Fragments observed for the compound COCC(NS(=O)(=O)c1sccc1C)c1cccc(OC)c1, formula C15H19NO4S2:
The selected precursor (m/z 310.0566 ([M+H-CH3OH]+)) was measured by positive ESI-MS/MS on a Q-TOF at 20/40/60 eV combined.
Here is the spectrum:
strong (>30%): 160.9738
medium (5-30%): 148.0753 194.0305 149.0831 85.0122 134.0595 104.0494 113.0075
